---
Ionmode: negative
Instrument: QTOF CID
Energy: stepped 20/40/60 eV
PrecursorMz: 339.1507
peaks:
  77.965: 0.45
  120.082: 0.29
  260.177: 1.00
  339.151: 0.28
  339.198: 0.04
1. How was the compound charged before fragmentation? [M-H]-
2. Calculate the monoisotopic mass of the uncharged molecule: 340.1569
3. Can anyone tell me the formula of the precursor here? C15H23N4O3S-
4. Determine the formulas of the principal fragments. 260.177 C15H22N3O-, 120.082 C8H10N-, 77.965 NO2S-
5. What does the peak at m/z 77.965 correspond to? NO2S-
6. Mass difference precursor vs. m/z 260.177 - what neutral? HNO2S
7. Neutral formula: C15H24N4O3S
8. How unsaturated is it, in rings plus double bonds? 6
9. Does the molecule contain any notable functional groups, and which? amide; tertiary amine; sulfonamide; benzene ring
10. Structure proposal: Cc1cc(C)cc(NC(=O)CN2CCCN(S(N)(=O)=O)CC2)c1
